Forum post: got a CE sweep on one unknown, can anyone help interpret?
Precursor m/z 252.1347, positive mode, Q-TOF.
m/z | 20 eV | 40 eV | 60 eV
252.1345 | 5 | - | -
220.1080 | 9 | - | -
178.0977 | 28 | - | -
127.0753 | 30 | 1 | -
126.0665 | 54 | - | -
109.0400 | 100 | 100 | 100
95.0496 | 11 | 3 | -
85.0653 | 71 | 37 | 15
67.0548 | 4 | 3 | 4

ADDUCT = [M+H]+
FORMULA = C12H17N3O3
SMILES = COC(=O)CC(NC(=O)c1cc(C)n[nH]1)C1CC1
